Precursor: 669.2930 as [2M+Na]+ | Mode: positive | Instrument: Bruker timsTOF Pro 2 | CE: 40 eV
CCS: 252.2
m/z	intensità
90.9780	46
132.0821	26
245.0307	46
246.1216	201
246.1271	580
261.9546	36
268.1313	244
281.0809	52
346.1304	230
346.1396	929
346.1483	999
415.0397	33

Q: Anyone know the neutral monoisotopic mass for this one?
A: 323.1521
Q: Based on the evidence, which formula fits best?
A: C20H21NO3
Q: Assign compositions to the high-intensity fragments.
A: 346.1396 C20H21NNaO3+, 246.1271 C18H16N+
Q: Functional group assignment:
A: carboxylic acid, amide, benzene ring
Q: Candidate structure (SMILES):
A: O=C(O)CCC(=O)N1CCc2ccccc2C1Cc1ccccc1
